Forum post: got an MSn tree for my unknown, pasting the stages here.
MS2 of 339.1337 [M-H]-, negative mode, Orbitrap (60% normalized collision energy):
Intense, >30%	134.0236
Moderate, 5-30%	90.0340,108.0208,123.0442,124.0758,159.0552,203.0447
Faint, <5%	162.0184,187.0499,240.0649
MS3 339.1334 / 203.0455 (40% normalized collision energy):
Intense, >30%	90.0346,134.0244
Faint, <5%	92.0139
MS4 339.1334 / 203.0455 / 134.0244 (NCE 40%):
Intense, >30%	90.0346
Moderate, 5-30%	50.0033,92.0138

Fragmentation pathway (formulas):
C19H19N2O4-, minus C9H12O gives C10H7N2O3-
formula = C19H20N2O4
smiles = c1(Oc2cccc(OC)c2)c(-c2ccc(OCC)cc2O)n[nH]c1C
